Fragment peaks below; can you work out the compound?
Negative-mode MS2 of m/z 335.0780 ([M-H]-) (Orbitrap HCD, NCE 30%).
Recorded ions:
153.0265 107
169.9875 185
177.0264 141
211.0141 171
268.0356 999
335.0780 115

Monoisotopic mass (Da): 336.0856. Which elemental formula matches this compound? C15H14F2N4OS. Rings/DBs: 10. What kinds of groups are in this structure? amide, aniline nitrogen, nitrile, benzene ring, thiazole, aryl fluoride. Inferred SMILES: CC(C#N)CN(C)C(=O)c1csc(Nc2cc(F)cc(F)c2)n1.
